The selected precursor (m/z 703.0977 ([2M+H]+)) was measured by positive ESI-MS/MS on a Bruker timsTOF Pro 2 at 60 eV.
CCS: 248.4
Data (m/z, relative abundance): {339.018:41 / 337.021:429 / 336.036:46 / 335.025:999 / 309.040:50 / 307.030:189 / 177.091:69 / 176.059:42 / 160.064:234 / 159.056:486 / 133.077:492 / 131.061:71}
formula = C15H14ClN3O3S
precursor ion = C30H29Cl2N6O6S2+
rdbe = 10
smiles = NC(=O)N1CCc2ccc(NS(=O)(=O)c3ccccc3Cl)cc21
